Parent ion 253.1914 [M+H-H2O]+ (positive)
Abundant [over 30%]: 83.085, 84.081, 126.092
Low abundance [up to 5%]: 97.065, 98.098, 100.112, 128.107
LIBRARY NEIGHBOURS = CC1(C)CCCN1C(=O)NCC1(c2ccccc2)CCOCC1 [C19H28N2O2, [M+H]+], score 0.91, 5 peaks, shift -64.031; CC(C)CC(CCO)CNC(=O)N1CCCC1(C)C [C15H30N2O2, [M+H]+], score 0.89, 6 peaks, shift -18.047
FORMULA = C14H26N2O3
SMILES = CCC(CC)(CNC(=O)N1CCCC1(C)C)C(=O)O
INSTRUMENT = Bruker timsTOF Pro 2
COLLISION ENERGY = 40 eV
CCS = 158.2
